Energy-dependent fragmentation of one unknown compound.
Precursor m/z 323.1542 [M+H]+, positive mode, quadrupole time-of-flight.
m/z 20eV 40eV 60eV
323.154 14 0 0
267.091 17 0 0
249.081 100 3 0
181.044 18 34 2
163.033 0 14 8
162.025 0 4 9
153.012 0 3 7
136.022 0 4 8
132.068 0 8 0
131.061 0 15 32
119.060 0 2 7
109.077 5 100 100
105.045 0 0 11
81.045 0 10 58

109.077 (C6H9N2+) becomes the base peak at high energy, while 249.081 (C11H13N4OS+) holds that role at low energy.
Fragments	267.091 C11H15N4O2S+, 249.081 C11H13N4OS+, 181.044 C8H9N2OS+, 163.033 C8H7N2S+, 131.061 C8H7N2+, 109.077 C6H9N2+, 105.045 C6H5N2+, 81.045 C4H5N2+
Formula	C15H22N4O2S
Smiles	CC(C)(C)S(=O)(=O)c1ccc(NCCCn2cccn2)cn1
